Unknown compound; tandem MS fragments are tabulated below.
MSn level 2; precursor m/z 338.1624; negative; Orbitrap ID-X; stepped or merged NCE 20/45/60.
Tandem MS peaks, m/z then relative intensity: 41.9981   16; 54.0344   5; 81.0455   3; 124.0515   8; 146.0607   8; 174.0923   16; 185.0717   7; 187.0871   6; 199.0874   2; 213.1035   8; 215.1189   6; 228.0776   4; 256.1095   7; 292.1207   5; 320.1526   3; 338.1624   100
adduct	[M-H]-
formula	C18H21N5O2
smiles	CC(=NNC(=O)c1ccn(C)n1)c1ccc(NC(=O)C2CCC2)cc1
